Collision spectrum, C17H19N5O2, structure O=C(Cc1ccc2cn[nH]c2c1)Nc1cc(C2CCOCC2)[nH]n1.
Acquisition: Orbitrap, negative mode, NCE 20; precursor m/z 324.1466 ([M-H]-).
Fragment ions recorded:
131.061:29[C8H7N2-] 157.040:80[C9H5N2O-] 192.077:505[C9H10N3O2-] 324.146:999[C17H18N5O2-]
